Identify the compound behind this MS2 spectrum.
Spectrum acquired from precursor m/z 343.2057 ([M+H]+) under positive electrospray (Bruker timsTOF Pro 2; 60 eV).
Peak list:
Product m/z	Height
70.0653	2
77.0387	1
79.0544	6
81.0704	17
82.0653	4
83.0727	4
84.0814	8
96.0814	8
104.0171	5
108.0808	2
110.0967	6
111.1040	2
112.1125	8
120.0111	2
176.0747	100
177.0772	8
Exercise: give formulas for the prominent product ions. 176.0747 C7H14NO2S+, 112.1125 C7H14N+, 81.0704 C6H9+
Formula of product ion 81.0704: C6H9+
What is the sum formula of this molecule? C17H30N2O3S
Sum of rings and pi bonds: 4
Functional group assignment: amide; tertiary amine
Identify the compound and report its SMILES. CC(NC(=O)CN1CCS(=O)(=O)C(C)(C)C1)C1CC2CCC1C2
